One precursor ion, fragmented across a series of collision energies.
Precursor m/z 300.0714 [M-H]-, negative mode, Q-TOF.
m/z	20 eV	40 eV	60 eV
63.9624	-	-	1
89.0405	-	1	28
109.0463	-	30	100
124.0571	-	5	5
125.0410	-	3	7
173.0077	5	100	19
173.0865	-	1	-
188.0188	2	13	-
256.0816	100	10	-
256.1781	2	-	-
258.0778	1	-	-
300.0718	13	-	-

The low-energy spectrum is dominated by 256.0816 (C12H15FNO2S-), the high-energy spectrum by 109.0463 (C7H6F-).
fragments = 256.0816 C12H15FNO2S-; 188.0188 C7H7FNO2S-; 173.0077 C7H6FO2S-; 109.0463 C7H6F-
formula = C13H16FNO4S
smiles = Cc1cc(F)cc(S(=O)(=O)N2CC(C)C(C(=O)O)C2)c1
